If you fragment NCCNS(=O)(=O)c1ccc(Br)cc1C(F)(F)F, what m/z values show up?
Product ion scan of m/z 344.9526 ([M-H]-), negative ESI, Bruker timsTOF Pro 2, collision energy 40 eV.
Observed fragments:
mz,intensity,formula
78.9188,100,Br-
121.0068,5,C2H5N2O2S-
154.9506,11,C6H4Br-
193.9610,2,
211.9500,29,
218.9128,15,C6H4BrO2S-
222.9378,53,C7H3BrF3-
240.9776,5,
280.9875,4,
344.9510,5,C9H9BrF3N2O2S-
Ion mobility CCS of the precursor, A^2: 157.4
